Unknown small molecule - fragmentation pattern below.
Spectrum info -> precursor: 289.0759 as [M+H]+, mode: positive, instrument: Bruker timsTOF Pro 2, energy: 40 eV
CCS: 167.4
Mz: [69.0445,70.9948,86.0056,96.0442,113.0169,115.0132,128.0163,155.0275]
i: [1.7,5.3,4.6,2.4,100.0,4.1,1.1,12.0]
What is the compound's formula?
C13H12N4O2S
Resolved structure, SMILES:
N(C(C)=O)c1nc(Cn2ccc(C)c(C#N)c2=O)cs1
